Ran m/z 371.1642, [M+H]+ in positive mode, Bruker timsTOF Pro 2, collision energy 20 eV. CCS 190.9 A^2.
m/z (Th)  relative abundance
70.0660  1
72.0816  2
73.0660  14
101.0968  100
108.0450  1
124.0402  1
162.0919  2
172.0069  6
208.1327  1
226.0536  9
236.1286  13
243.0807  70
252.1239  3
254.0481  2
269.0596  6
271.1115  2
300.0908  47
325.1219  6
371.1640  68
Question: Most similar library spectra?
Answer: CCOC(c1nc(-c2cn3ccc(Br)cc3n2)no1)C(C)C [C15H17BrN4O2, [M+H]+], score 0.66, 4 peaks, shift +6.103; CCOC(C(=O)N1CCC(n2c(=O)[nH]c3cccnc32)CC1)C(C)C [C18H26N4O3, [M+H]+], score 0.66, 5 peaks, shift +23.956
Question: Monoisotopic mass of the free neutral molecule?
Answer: 370.1562
Question: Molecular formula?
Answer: C17H26N2O5S
Question: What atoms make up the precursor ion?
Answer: C17H27N2O5S+
Question: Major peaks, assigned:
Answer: 325.1219 C15H21N2O4S+; 300.0908 C13H18NO5S+; 269.0596 C11H13N2O4S+; 243.0807 C10H15N2O3S+; 236.1286 C13H18NO3+; 226.0536 C10H12NO3S+; 101.0968 C6H13O+; 73.0660 C4H9O+
Question: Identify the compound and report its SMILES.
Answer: CCOC(C(=O)Nc1cc(S(=O)(=O)N2CCCC2)ccc1O)C(C)C
